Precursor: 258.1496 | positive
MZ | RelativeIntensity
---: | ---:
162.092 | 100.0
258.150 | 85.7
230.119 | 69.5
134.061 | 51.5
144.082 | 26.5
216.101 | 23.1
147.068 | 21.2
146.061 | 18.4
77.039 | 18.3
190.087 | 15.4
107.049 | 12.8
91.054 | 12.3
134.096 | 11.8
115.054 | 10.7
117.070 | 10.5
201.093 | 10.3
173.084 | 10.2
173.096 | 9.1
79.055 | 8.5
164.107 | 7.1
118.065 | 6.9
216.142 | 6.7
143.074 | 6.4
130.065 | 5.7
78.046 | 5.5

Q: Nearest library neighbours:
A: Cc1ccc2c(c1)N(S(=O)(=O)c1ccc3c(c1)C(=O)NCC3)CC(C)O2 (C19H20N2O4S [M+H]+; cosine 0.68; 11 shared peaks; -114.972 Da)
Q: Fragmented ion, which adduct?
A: [M+H-NH3]+
Q: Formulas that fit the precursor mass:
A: C9H22N8S (+0.2 ppm), C13H23FN2O3 (-1.5 ppm), C16H22N2O2 (+2.7 ppm), C11H23ClN6 (+5.8 ppm), C13H26N2O2S (-9.6 ppm); 9 CHNOPSFCl formulas within 10 ppm
Q: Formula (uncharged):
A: C16H22N2O2
Q: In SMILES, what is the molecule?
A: O=C(CC1(N)CCC1)N1CC(C)Oc2cc(C)ccc21
Q: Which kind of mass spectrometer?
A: Bruker timsTOF Pro 2
Q: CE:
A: 20/40/60 eV combined
Q: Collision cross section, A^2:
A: 158.8
